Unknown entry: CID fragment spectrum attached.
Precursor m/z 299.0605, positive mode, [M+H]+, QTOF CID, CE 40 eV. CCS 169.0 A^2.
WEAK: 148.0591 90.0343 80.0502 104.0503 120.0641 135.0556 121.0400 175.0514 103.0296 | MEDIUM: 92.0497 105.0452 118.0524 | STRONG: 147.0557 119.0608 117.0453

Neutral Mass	298.0524
Formula	C14H10N4O2S
Rdbe	12
Groups	nitrile; pyridine; thiophene
Smiles	c1cc(C)c(C#N)c(=O)n1Cc1nc(-c2ccsc2)no1
